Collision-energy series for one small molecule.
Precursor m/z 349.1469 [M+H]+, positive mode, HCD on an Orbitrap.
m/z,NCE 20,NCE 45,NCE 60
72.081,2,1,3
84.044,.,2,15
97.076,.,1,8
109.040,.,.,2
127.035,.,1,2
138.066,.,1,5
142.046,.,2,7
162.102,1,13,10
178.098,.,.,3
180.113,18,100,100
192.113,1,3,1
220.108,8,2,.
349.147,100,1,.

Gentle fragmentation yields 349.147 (C17H19F2N4O2+) as the main ion, while stronger fragmentation makes 180.113 (C9H14N3O+) the main ion.
Molecular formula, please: C17H18F2N4O2
Putative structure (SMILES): Cc1cc(OCC(=O)Nc2ccc(F)cc2F)nc(N2CCCC2)n1
Name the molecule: N-(2,4-difluorophenyl)-2-{[6-methyl-2-(pyrrolidin-1-yl)pyrimidin-4-yl]oxy}acetamide
